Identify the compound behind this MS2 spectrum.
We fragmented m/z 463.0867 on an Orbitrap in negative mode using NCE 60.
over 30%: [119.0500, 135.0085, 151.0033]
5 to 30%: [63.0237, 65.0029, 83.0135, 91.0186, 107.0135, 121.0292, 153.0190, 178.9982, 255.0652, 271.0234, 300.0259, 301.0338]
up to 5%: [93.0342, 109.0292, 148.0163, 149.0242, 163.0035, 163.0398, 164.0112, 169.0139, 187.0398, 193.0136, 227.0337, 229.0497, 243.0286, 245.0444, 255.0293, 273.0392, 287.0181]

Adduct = [M-H]-
Formula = C21H20O12
Smiles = O=c1c(O)c(-c2ccc(OC3OC(CO)C(O)C(O)C3O)c(O)c2)oc2cc(O)cc(O)c12
Name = Spiraeoside
